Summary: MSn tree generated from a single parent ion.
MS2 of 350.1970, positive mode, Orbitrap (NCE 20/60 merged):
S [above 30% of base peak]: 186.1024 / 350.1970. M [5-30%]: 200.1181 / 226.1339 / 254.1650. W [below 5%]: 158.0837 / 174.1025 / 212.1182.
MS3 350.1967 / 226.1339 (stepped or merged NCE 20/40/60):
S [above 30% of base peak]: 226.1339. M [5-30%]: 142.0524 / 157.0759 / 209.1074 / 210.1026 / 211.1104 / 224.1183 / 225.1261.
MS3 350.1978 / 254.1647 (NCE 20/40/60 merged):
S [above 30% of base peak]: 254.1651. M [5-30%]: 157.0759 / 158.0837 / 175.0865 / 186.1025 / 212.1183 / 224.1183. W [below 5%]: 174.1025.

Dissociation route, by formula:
C20H24N5O+, minus C6H8N2O gives C14H16N3+
C20H24N5O+, minus C4H4N2O gives C16H20N3+
- Fragmented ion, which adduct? [M+H]+
- Top-ranked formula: C20H23N5O
- What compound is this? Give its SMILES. Cc1cc(C)c2ccc(N3CCC(COc4cnccn4)CC3)nc2n1
